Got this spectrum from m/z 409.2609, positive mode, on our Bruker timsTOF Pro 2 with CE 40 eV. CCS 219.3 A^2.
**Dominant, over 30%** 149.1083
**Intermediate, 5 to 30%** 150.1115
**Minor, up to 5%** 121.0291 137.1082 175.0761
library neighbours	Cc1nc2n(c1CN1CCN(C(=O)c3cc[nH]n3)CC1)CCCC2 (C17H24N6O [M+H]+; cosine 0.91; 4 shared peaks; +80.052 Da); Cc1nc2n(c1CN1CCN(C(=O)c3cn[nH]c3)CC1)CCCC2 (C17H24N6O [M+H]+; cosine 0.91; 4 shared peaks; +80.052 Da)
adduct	[M+H]+
formula	C24H32N4O2
fragments	149.1083 C9H13N2+, 137.1082 C8H13N2+
smiles	C1CC1COc1ccc(C(=O)N2CCN(Cc3c(C)nc4n3CCCC4)CC2)cc1
